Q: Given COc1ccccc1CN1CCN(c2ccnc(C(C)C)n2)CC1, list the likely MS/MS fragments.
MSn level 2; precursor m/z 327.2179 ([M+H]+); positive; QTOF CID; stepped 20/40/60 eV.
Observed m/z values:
strong (>30%): 327.219 [C19H27N4O+]
medium (5-30%): 91.054 [C7H7+] 121.065 [C8H9O+] 122.084 [C7H10N2+] 123.090 150.103 [C8H12N3+] 151.111 164.119 [C9H14N3+] 205.145 [C11H17N4+]
weak (<5%): 107.049 [C7H7O+] 178.134 [C10H16N3+]
Ion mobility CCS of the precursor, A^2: 187.8
